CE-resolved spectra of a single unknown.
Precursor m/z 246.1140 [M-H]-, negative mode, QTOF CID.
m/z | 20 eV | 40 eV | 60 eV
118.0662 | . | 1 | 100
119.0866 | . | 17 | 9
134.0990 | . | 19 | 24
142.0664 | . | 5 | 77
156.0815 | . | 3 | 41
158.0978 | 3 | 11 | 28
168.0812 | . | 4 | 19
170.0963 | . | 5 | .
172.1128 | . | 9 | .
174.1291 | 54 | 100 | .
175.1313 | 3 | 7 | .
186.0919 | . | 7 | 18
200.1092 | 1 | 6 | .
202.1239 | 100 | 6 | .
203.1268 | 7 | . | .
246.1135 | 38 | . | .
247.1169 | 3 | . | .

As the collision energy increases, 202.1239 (C13H16NO-) gives way to 118.0662 (C8H8N-) as the dominant ion.
Formula	C14H17NO3
Smiles	CC(C)c1ccc(N2CCC(C(=O)O)C2=O)cc1
Name	2-oxo-1-[4-(propan-2-yl)phenyl]pyrrolidine-3-carboxylic acid
